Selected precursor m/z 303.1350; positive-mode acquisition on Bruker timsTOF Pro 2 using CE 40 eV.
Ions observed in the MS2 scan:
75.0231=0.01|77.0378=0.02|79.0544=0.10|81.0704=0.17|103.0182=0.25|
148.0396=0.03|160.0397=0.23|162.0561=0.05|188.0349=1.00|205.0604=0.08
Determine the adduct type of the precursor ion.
[M+H]+
Monoisotopic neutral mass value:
302.1267
Composition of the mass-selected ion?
C16H19N2O4+
Exercise: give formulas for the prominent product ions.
205.0604 C10H9N2O3+, 188.0349 C10H6NO3+, 162.0561 C9H8NO2+, 160.0397 C9H6NO2+, 103.0182 C7H3O+, 81.0704 C6H9+, 79.0544 C6H7+
Composition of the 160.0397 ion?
C9H6NO2+
Which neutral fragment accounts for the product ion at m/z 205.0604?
C6H10O
Molecular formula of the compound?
C16H18N2O4
Double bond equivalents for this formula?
9
Can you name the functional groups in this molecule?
amide; imide; benzene ring
Structure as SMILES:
CN1C(=O)c2ccc(C(=O)NCCC3CCCO3)cc2C1=O
Title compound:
2-methyl-1,3-dioxo-N-[2-(oxolan-2-yl)ethyl]-2,3-dihydro-1H-isoindole-5-carboxamide
